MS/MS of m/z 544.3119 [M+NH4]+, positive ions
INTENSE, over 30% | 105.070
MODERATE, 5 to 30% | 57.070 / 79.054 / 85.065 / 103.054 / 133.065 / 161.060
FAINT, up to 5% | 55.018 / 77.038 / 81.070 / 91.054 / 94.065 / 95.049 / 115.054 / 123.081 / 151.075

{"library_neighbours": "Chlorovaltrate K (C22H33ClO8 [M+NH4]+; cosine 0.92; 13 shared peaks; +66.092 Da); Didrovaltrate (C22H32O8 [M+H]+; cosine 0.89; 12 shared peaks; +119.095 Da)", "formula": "C27H42O10", "fragments": "161.060 C10H9O2+, 151.075 C9H11O2+, 133.065 C9H9O+, 105.070 C8H9+, 91.054 C7H7+, 85.065 C5H9O+, 79.054 C6H7+, 57.070 C4H9+", "class": "Organic acids and derivatives > Carboxylic acids and derivatives > Tetracarboxylic acids and derivatives", "smiles": "CC(=O)OC1CC2C(COC(=O)CC(C)C)=COC(OC(=O)CC(C)C)C2C1(O)COC(=O)CC(C)C", "instrument": "Orbitrap ID-X", "collision_energy": "NCE 60"}
